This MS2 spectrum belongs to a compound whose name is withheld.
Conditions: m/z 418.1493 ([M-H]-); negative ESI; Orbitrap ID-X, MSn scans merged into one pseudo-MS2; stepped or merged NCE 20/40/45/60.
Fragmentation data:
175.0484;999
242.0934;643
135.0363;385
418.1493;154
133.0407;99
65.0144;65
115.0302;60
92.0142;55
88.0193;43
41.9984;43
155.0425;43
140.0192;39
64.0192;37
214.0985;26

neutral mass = 419.1569
fragments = 242.0934 C13H12N3O2-, 175.0484 C7H6F3N2-, 135.0363 C7H4FN2-, 133.0407 C7H5N2O-, 115.0302 C7H3N2-, 88.0193 C6H2N-, 65.0144 C3HN2-, 41.9984 CNO-
formula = C20H20F3N5O2
rdbe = 12
smiles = CN(c1ncccc1C(F)(F)F)C1CCCN(C(=O)c2cc(-c3ccco3)[nH]n2)C1
